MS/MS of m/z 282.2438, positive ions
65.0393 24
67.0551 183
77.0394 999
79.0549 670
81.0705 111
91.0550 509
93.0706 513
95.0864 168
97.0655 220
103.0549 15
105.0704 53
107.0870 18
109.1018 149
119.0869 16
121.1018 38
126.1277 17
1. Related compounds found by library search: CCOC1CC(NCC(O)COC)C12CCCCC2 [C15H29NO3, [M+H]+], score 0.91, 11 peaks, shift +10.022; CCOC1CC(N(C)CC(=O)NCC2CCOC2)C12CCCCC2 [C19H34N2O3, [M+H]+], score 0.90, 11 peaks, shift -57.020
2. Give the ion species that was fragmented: [M+H]+
3. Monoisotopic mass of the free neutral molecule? 281.2355
4. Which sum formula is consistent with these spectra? C17H31NO2
5. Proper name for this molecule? 4-methyl-1-[({1-oxaspiro[4.5]decan-8-yl}amino)methyl]cyclohexan-1-ol
6. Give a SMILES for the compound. CC1CCC(O)(CNC2CCC3(CCCO3)CC2)CC1
7. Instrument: Bruker timsTOF Pro 2
8. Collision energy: 60 eV
